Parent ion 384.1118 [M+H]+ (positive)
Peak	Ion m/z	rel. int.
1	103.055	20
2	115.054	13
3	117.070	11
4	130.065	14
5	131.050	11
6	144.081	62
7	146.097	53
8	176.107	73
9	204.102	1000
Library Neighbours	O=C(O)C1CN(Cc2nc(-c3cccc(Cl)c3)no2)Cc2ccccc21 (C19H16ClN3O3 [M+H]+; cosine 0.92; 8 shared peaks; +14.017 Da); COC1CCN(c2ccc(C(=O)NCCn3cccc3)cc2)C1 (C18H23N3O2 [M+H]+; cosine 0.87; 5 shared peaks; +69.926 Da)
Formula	C20H18ClN3O3
Fragments	204.102 C12H14NO2+; 176.107 C11H14NO+; 144.081 C10H10N+
Groups	ester; methoxy; tertiary amine; benzene ring; aryl chloride
Smiles	COC(=O)C1CN(Cc2nnc(-c3ccc(Cl)cc3)o2)Cc2ccccc21
Name	methyl 2-{[5-(4-chlorophenyl)-1,3,4-oxadiazol-2-yl]methyl}-1,2,3,4-tetrahydroisoquinoline-4-carboxylate
Instrument	Bruker timsTOF Pro 2
Collision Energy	40 eV
Ccs	194.2
